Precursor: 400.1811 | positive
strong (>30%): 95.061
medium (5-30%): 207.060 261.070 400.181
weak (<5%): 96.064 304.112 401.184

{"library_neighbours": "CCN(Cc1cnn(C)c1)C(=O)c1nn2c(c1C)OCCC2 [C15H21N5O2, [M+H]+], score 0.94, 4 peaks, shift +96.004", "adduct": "[M+H]+", "candidate_formulas": "C20H25N5O2S (+2.3 ppm), C16H31ClFN3O3S (-5.1 ppm), C16H29Cl2F2N5 (-7.5 ppm); 92 CHNOPSFCl formulas within 10 ppm", "formula": "C20H25N5O2S", "fragments": "261.070 C13H13N2O2S+, 207.060 C10H11N2OS+, 95.061 C5H7N2+", "rdbe": "11", "smiles": "CCN(Cc1cnn(C)c1)C(=O)CCn1cnc2sc3c(c2c1=O)CCCC3", "instrument": "Bruker timsTOF Pro 2", "collision_energy": "20/40/60 eV combined", "ccs": "198.3"}
